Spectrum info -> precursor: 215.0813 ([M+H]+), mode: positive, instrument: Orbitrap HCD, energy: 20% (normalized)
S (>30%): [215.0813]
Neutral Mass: 214.0742
Formula: C12H10N2O2
